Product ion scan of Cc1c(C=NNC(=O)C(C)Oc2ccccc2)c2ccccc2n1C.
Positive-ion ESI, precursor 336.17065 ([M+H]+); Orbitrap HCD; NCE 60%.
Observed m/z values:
187.10994[13] [C11H13N3+]; 172.09910[100] [C11H12N2+]; 171.09132[61] [C11H11N2+]; 170.08337[21] [C11H10N2+]; 157.07549[37] [C10H9N2+]; 156.06763[60] [C10H8N2+];
146.09586[11] [C10H12N+]; 144.08033[16] [C10H10N+]
